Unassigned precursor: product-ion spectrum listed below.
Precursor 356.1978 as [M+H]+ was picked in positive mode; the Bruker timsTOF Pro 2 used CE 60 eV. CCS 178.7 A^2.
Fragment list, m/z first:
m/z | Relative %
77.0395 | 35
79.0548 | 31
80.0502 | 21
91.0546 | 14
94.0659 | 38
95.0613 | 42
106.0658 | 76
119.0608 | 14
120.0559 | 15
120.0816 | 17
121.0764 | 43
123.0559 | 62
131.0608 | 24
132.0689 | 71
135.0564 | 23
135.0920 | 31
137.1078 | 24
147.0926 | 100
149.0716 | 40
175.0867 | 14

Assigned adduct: [M+H]+. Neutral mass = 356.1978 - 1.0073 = 355.1905 Da.
The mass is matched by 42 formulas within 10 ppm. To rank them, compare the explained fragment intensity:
C17H26FN3O4 -0.6 ppm, 100%
C13H25N9OS +0.7 ppm, 100%
C20H25N3O3 +2.6 ppm, 100%
Coverage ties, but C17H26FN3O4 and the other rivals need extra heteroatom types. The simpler C20H25N3O3 is right (+2.6 ppm; RDBE 10).
Fragments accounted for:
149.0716 C8H9N2O+, loss of C12H17NO2
147.0926 C9H11N2+, loss of C11H15NO3
132.0689 C8H8N2+, loss of C12H18NO3
123.0559 C6H7N2O+, loss of C14H19NO2
121.0764 C7H9N2+, loss of C13H17NO3
106.0658 C7H8N+, loss of C13H18N2O3
95.0613 C5H7N2+, loss of C15H19NO3
94.0659 C6H8N+, loss of C14H18N2O3
77.0395 C6H5+, loss of C14H21N3O3; phenyl
Possible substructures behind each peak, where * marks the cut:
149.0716 *c1cn(*)nc1C1CCOCC1
77.0395 *c1ccccc1*
Candidate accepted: CC1COc2ccccc2CN1C(=O)c1cn(C)nc1C1CCOCC1, C20H25N3O3.
